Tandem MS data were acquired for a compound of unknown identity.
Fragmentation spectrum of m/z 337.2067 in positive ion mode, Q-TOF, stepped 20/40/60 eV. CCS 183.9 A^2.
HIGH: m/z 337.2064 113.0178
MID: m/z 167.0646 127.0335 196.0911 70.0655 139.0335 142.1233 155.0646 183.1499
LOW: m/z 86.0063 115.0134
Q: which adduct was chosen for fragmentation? [M+H]+. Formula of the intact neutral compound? C17H28N4OS. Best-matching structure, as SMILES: C1CC(NCCC(=O)NC2CCCCC2)CCN1c1nccs1. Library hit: N-cyclohexyl-3-{[1-(1,3-thiazol-2-yl)piperidin-4-yl]amino}propanamide.
